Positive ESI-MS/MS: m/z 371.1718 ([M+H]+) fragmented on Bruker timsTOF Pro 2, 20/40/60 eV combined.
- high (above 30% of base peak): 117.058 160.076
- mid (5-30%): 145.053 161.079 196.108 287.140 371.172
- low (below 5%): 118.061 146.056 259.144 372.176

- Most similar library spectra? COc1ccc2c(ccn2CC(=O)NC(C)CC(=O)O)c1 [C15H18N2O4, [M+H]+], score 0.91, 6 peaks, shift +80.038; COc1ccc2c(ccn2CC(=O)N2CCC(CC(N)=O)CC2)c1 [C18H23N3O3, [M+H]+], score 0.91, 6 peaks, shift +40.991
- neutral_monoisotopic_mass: 370.1641
- Formula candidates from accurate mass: C16H31FO4S2 (-0.7 ppm), C19H22N4O4 (+1.1 ppm), C17H24F2N4OS (+1.7 ppm), C17H21F3N4O2 (+7.7 ppm), C22H24ClFN2 (+9.0 ppm); 77 CHNOPSFCl formulas within 10 ppm
- Which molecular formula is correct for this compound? C19H22N4O4
- Proposed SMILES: COc1ccc2c(ccn2CC(=O)N2CC(OC)CC2c2nnc(C)o2)c1
- Which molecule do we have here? 2-(5-methoxy-1H-indol-1-yl)-1-[(2R,4S)-4-methoxy-2-(5-methyl-1,3,4-oxadiazol-2-yl)pyrrolidin-1-yl]ethan-1-one
